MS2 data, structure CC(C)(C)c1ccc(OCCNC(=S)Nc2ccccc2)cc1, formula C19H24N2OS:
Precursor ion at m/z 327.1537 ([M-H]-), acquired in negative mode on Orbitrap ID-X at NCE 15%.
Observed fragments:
57.9749:83 117.0447:536 149.0958:999 177.0476:176
